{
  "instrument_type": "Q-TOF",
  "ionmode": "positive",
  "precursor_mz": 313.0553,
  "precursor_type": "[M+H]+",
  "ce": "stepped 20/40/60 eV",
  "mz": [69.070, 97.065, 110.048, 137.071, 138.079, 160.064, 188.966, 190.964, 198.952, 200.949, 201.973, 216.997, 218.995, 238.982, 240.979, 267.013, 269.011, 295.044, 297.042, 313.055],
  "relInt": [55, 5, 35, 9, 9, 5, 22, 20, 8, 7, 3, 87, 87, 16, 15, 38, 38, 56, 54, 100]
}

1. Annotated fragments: 295.044 C13H16BrN2O+, 267.013 C11H12BrN2O+, 216.997 C7H10BrN2O+, 188.966 C5H6BrN2O+, 69.070 C5H9+
2. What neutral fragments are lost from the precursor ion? H2O (water) to 295.044
3. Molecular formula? C13H17BrN2O2
4. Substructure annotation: amide, pyridine, aryl bromide
5. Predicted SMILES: CCn1cc(Br)c(=O)c(NC(=O)C2(C)CCC2)c1
